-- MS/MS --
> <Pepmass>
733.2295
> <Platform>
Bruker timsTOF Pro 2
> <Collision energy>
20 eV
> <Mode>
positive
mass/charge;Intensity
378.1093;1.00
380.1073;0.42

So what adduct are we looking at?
[2M+Na]+
Chemical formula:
C17H22ClNO5
